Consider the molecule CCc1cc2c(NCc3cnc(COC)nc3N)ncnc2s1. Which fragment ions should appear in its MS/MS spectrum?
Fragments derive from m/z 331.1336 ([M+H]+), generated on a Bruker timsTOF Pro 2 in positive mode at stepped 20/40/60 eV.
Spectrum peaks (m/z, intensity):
331.134 ... 100 = C15H19N6OS+ / 299.109 ... 3 = C14H15N6S+ / 259.089 ... 2 / 258.082 ... 3 = C12H12N5S+ / 243.071 ... 4 / 180.059 ... 48 = C8H10N3S+ / 165.037 ... 4 / 163.033 ... 13 = C8H7N2S+ / 152.082 ... 23 = C7H10N3O+ / 148.009 ... 4 = C7H4N2S+ / 137.059 ... 3 / 122.071 ... 3 = C6H8N3+ / 121.064 ... 2 / 120.056 ... 3 = C6H6N3+ / 110.072 ... 2 = C5H8N3+ / 99.056 ... 2 / 95.061 ... 2 = C5H7N2+ / 93.045 ... 3 = C5H5N2+ / 81.045 ... 41
Collision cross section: 182.9
